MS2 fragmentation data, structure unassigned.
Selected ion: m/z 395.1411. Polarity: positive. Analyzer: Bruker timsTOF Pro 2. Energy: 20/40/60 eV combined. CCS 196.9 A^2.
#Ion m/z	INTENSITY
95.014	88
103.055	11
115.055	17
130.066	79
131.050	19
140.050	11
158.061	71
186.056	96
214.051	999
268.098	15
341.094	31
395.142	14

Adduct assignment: [M+H]+. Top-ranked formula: C22H19FN2O4. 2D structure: O=C(Nc1cc(F)ccc1OCC1CC1)c1cccc(NC(=O)c2ccco2)c1.
